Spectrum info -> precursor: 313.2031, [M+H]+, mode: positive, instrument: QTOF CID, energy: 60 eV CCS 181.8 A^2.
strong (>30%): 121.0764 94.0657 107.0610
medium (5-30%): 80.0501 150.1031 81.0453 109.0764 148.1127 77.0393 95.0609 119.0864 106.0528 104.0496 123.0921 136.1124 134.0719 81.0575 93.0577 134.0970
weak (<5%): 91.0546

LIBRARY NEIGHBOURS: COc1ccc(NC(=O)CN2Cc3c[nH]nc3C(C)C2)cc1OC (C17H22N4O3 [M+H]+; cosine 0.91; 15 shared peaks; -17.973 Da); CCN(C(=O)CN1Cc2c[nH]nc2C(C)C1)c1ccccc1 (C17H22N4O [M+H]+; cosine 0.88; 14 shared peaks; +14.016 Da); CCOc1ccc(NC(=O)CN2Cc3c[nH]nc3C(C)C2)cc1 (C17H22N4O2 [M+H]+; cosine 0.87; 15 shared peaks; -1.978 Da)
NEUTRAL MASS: 312.1950
CANDIDATE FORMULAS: C15H25FN4O2 (-1.1 ppm), C18H24N4O (+2.6 ppm), C18H32S2 (+4.1 ppm), C13H24F4N4 (+6.8 ppm), C12H29ClN4O3 (+9.6 ppm); 19 CHNOPSFCl formulas within 10 ppm
FORMULA: C18H24N4O
DIAGNOSTIC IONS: 77.0393 = phenyl
SMILES: Cc1cc(C)c(NC(=O)CN2Cc3c[nH]nc3C(C)C2)c(C)c1
NAME: 2-{7-methyl-2H,4H,5H,6H,7H-pyrazolo[4,3-c]pyridin-5-yl}-N-(2,4,6-trimethylphenyl)acetamide
